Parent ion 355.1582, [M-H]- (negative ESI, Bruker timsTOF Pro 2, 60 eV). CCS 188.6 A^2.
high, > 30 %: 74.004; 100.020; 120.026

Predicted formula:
C19H21FN4O2
Translate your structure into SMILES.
CCn1cc(C2OCCCC2CNC(=O)c2ccc(F)c(C#N)c2)cn1
